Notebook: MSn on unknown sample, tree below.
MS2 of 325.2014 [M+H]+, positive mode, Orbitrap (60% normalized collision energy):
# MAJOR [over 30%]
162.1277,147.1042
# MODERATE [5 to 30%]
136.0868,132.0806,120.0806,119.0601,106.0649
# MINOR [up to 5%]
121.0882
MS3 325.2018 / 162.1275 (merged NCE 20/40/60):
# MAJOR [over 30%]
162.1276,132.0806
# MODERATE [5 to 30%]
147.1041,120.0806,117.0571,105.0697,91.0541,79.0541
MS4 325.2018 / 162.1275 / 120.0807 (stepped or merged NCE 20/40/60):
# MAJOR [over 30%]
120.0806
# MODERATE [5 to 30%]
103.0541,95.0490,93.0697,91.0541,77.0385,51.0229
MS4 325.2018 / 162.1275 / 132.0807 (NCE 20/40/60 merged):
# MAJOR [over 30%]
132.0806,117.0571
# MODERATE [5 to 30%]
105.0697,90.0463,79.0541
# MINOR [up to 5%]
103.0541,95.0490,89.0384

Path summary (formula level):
C19H25N4O+, minus C8H9N3O gives C11H16N+, minus C3H6 gives C8H10N+
C19H25N4O+, minus C8H9N3O gives C11H16N+, minus C2H6 gives C9H10N+
1. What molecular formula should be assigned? C19H24N4O
2. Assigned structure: CCC(Nc1ccc(C)cc1C)C(=O)NN=Cc1cccc(C)n1
